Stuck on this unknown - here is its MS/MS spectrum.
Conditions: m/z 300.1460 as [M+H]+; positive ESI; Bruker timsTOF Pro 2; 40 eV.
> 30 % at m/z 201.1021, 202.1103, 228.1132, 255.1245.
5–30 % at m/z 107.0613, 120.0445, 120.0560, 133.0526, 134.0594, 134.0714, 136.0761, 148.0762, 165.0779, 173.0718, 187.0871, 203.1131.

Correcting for [M+H]+, the parent compound comes out at 300.1460 - 1.0073 = 299.1387 Da.
The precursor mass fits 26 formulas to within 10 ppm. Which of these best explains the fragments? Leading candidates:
C15H17N5O2 +1.7 ppm, 97%
C8H22N5O5P +9.6 ppm, 82%
C13H16F3N5 +9.8 ppm, 92%
The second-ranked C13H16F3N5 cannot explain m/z 255.1245, whereas C15H17N5O2 assigns it as C14H15N4O+.
Fragments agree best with C15H17N5O2, which has 10 rings plus double bonds and a +1.7 ppm error.
Candidate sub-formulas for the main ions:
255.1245 C14H15N4O+, loss of formamide (or NH3 + CO) (CH3NO)
165.0779 C7H9N4O+, loss of C8H9NO
148.0762 C9H10NO+, loss of C6H8N4O
134.0714 C7H8N3+, loss of C8H10N2O2
120.0445 C7H6NO+, loss of C8H12N4O
Fragments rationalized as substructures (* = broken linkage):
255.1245 *c1cncc(N2CCN(c3ccccc3O)CC2)n1
Verdict: NC(=O)c1cncc(N2CCN(c3ccccc3O)CC2)n1 (formula C15H17N5O2).
